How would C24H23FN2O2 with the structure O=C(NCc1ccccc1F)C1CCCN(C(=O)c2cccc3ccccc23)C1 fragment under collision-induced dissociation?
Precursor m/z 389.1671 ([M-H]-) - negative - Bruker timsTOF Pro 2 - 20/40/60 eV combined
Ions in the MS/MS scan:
# mz	abundance	label
389.166	100	C24H22FN2O2-
369.160	48	C24H21N2O2-
131.038	44	C8H5NO-
132.045	29	C8H6NO-
127.055	27	C10H7-
263.122	8
186.093	5
102.034	4	C7H4N-
170.070	2
Ion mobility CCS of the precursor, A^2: 197.3
